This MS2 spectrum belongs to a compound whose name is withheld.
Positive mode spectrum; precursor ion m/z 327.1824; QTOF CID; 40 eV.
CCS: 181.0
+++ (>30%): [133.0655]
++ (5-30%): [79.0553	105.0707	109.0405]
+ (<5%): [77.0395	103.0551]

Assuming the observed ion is [M+NH4]+, M is 327.1824 - 18.0338 = 309.1486 Da.
Taking C18H19N3O2 from the 26 candidates at 10 ppm (+2.7 ppm error, RDBE 11).
Fragment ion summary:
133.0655 C9H9O+, loss of C9H14N4O
105.0707 C8H9+, loss of C10H14N4O2
103.0551 C8H7+, loss of C10H16N4O2
79.0553 C6H7+, loss of C12H16N4O2
77.0395 C6H5+, loss of C12H18N4O2; phenyl
Q: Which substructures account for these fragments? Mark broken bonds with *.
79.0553 *c1cccc(*)c1
77.0395 *c1cccc(*)c1
Structure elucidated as Cc1ccn(C)c1C(=O)N1CCOC(c2cccc(C#N)c2)C1; its formula is C18H19N3O2.
